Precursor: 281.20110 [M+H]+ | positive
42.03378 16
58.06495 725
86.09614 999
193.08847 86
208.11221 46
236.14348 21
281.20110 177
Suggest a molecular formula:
C19H24N2
What's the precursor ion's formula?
C19H25N2+
Compound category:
Benzazepines / Dibenzazepines
Structure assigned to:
imipramine
Write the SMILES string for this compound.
CN(C)CCCN1c2ccccc2CCc2ccccc21
MS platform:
Orbitrap ID-X
CE:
merged NCE 20/30/60
